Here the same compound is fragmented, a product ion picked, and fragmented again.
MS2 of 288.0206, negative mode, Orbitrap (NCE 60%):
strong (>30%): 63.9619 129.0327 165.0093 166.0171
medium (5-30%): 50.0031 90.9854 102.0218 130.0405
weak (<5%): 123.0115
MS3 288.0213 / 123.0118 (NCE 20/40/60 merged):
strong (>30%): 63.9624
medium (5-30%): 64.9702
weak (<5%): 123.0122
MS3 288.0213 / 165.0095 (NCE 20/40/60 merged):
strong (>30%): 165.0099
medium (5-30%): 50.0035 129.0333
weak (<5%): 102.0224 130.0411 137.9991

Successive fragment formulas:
C10H11ClN3O3S-, minus C7H4ClN3 gives C3H7O3S-
Which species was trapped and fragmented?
[M-H]-
Empirical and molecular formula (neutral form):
C10H12ClN3O3S
Compound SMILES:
COCCS(=O)(=O)Nc1ccc2[nH]ncc2c1Cl
